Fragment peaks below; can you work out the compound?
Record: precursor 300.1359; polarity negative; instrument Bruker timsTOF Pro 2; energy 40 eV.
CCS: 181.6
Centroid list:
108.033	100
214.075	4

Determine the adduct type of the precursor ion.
[M-H]-
Which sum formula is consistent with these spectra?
C16H19N3O3
Top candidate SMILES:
CCNC(=O)Nc1ccc(Oc2ccc(C)cc2OC)nc1
